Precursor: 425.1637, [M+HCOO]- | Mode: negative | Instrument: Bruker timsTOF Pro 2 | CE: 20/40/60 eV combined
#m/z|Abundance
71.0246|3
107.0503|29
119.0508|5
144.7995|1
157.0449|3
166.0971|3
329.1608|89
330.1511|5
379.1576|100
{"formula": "C18H22F2N4O3", "fragments": "379.1576 C18H21F2N4O3-, 329.1608 C17H21N4O3-, 107.0503 C7H7O-", "smiles": "C1(c2nc(C)no2)CCN(C(=O)NCCc2ccccc2OC(F)F)CC1", "name": "N-{2-[2-(difluoromethoxy)phenyl]ethyl}-4-(3-methyl-1,2,4-oxadiazol-5-yl)piperidine-1-carboxamide"}
